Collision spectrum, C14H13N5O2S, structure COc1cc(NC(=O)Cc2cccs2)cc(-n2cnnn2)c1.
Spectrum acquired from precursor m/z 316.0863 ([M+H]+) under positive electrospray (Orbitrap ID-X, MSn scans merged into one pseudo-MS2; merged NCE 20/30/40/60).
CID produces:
strong (>30%): 97.0104 149.0582 164.0818
medium (5-30%): 44.9793 53.0385 67.0415 94.0524 99.0260 120.0555 121.0633 122.0709 132.0553 133.0632 162.0662 175.0376 190.0611 316.0868
weak (<5%): 65.0384 93.0446 119.0478
